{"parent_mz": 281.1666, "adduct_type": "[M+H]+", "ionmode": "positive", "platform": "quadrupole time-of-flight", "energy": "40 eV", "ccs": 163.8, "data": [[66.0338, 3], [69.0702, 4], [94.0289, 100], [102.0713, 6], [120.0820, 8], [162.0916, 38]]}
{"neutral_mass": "280.1587", "candidate_formulas": "C16H25O2P (+0.4 ppm), C15H21FN2O2 (+2.2 ppm), C13H26FO3P (-3.7 ppm), C15H24N2OS (-5.7 ppm), C8H18F2N8O (+7.7 ppm); 13 CHNOPSFCl formulas within 10 ppm", "formula": "C15H21FN2O2", "precursor_ion": "C15H22FN2O2+", "fragments": "162.0916 C10H12NO+; 120.0820 C5H11FNO+; 94.0289 C5H4NO+", "name": "[(2S,4S)-1-(1-cyclopentyl-1H-pyrrole-2-carbonyl)-4-fluoropyrrolidin-2-yl]methanol", "smiles": "O=C(c1cccn1C1CCCC1)N1CC(F)CC1CO"}
